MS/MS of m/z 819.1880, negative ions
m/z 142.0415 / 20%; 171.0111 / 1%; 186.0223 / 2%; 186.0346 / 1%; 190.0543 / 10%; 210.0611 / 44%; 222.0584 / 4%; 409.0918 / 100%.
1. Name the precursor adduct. [2M-H]-
2. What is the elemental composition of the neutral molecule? C16H16F2N6O3S
3. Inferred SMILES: COc1ccc(S(=O)(=O)N2CC(Nc3ccc4nnc(C(F)F)n4n3)C2)cc1
4. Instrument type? Bruker timsTOF Pro 2
5. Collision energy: 20/40/60 eV combined
6. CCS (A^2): 262.6
